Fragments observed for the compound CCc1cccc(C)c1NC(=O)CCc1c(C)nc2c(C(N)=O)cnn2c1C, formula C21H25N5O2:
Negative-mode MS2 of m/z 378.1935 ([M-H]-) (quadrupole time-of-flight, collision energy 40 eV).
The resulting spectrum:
134.0978 100 C9H12N-
146.0717 4 C8H8N3-
149.0467 17
171.0686 3 C9H7N4-
174.1028 3 C10H12N3-
189.0781 46 C9H9N4O-
198.0670 7 C11H8N3O-
200.0831 28 C11H10N3O-
201.0786 43 C10H9N4O-
217.1098 90 C11H13N4O-
218.1056 3 C10H12N5O-
225.0765 2 C12H9N4O-
226.0627 14 C12H8N3O2-
241.0730 47 C12H9N4O2-
243.0894 90 C12H11N4O2-
